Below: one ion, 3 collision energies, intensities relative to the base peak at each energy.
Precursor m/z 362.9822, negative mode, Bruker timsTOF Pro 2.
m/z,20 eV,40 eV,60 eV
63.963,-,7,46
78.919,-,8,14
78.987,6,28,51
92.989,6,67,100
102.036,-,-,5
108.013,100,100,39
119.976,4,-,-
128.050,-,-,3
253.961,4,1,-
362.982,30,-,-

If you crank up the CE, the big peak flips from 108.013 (C2H6NO2S-) to 92.989 (CH3NO2S-).
Q: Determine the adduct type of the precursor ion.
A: [M-H]-
Q: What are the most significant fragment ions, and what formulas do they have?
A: 108.013 C2H6NO2S-; 92.989 CH3NO2S-; 78.987 CH3O2S-; 78.919 Br-; 63.963 O2S-
Q: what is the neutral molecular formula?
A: C12H14BrFN2O3S
Q: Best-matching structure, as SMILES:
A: CNS(=O)(=O)CC(=O)NC1CC1c1ccc(Br)c(F)c1
